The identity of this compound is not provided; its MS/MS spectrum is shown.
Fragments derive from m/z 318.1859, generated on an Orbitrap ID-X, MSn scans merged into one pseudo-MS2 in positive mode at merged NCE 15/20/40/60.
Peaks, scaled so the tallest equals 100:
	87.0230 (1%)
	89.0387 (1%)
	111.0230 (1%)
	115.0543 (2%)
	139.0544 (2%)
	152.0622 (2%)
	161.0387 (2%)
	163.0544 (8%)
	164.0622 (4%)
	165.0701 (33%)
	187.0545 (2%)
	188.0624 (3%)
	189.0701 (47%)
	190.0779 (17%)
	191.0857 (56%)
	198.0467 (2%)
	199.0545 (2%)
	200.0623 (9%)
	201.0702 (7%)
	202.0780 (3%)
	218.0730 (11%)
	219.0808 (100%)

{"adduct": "[M+H]+", "formula": "C22H23NO", "class": "Indanes / Indanones", "name": "(E/Z)-BCI", "smiles": "O=C1C(=Cc2ccccc2)C(NC2CCCCC2)c2ccccc21"}
